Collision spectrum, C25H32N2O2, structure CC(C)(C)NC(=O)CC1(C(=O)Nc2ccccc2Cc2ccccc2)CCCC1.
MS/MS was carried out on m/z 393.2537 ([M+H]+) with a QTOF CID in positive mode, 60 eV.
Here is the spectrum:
126.0918,100 C7H12NO+;
84.0811,73 C5H10N+;
132.0450,42 C8H6NO+;
91.0546,37 C7H7+;
83.0859,36 C6H11+;
67.0545,23 C5H7+;
81.0703,14 C6H9+;
109.0652,11 C7H9O+
